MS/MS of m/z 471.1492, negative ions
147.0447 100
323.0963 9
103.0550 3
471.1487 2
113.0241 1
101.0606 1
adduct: [M-H]-
candidate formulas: C21H24F4N4O2S (+1.8 ppm), C15H26F2N6O7S (+2.8 ppm), C15H21FN10O7 (-3.0 ppm), C21H28O12 (-3.4 ppm), C13H30ClFN4O11 (-4.0 ppm); 162 CHNOPSFCl formulas within 5 ppm
formula: C21H28O12
class: Cinnamic acids and derivatives / Cinnamic acid esters
groups: ester, alcohol, glycoside, benzene ring
smiles: O=C(C=Cc1ccccc1)OC1C(CO)OC(CO)(OC2OC(CO)C(O)C(O)C2O)C1O
instrument: Orbitrap ID-X
collision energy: stepped or merged NCE 15/20/60
